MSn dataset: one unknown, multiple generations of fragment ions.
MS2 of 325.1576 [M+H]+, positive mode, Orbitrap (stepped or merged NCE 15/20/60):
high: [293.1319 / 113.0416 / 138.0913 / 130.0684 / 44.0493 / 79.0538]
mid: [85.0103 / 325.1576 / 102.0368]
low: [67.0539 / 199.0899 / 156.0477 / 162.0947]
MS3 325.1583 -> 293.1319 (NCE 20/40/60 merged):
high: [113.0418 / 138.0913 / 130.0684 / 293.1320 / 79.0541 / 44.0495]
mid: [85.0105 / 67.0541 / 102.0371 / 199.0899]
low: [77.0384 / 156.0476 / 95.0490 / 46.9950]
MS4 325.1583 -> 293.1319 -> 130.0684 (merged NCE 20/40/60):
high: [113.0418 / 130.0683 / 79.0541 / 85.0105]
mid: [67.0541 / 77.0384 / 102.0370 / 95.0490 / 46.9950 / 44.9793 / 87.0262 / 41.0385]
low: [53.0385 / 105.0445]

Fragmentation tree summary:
C16H25N2O3S+ -(CH4O)-> C15H21N2O2S+ -(C9H9NO2)-> C6H12NS+
Q: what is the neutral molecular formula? C16H24N2O3S. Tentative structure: COC1(CNC(=O)NCCOc2ccccc2)CCSCC1.
